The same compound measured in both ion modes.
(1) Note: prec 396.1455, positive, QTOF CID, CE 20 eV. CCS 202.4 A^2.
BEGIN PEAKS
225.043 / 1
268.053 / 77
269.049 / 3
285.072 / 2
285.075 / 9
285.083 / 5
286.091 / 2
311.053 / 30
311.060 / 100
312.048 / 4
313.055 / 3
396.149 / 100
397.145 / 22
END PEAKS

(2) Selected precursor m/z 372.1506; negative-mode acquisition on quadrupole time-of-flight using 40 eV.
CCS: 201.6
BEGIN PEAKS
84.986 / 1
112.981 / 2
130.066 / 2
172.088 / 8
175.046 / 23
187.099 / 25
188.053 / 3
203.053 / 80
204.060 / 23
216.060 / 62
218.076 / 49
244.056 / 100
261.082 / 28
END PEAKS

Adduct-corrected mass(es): 373.1563 from 396.1455 as [M+Na]+, 373.1579 from 372.1506 as [M-H]-.
FORMULA	C18H23N5O2S
FRAGMENTS	from the [M+Na]+ precursor, 311.060 C15H11N4O2S+; 269.049 C13H9N4OS+; 268.053 C12H11N3NaOS+
SMILES	c1cc(CC)ccc1-c1nnc(SCC(=O)NC(=O)NC2CCCC2)[nH]1
